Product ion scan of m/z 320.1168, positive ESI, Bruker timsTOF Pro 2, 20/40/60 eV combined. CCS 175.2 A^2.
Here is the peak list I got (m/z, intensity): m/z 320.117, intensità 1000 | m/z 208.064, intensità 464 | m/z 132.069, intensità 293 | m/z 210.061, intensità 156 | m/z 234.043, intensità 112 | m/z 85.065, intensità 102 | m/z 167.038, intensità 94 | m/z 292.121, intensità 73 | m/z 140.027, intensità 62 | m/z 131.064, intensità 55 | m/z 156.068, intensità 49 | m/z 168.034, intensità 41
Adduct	[M+H]+
Formula	C16H18ClN3O2
Smiles	Cc1cc(NC(=O)C2CCCCO2)n(-c2ccc(Cl)cc2)n1
